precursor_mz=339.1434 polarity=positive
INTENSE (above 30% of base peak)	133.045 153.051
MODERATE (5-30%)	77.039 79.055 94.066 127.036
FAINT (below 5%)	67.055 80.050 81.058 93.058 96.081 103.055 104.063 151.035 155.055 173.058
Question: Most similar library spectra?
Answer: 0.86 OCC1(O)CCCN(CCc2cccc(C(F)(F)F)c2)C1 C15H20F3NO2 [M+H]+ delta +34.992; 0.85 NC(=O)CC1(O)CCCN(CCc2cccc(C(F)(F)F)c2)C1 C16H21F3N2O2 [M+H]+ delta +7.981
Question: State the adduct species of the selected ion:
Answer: [M+H]+
Question: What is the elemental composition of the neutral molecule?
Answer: C16H17F3N4O
Question: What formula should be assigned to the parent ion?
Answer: C16H18F3N4O+
Question: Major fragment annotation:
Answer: 173.058 C9H8F3+; 153.051 C9H7F2+; 133.045 C9H6F+; 96.081 C6H10N+; 94.066 C6H8N+; 77.039 C6H5+
Question: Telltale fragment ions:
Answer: 77.039 = phenyl
Question: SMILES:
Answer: CC(NC(=O)C1CCc2[nH]nnc2C1)c1ccc(C(F)(F)F)cc1
Question: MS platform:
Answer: Bruker timsTOF Pro 2
Question: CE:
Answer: 60 eV
Question: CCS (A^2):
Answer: 176.3
